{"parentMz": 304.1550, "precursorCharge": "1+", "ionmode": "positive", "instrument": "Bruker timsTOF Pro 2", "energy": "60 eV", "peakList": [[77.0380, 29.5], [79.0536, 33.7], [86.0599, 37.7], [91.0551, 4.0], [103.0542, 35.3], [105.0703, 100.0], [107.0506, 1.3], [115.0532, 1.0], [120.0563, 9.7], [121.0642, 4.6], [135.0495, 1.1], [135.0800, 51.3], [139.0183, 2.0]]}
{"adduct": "[M+H-NH3]+", "neutral_mass": "320.1736", "formula": "C17H24N2O4", "groups": "amide, methoxy, benzene ring, morpholine", "smiles": "COc1ccccc1C(C)CC(=O)N1CCOCC1CC(N)=O"}
